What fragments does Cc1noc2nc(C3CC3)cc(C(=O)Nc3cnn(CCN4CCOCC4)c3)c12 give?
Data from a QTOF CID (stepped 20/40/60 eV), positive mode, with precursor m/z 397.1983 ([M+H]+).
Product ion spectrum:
70.066 6 "C4H8N+", 84.082 6 "C5H10N+", 114.092 96 "C6H12NO+", 397.200 100 "C20H25N6O3+"
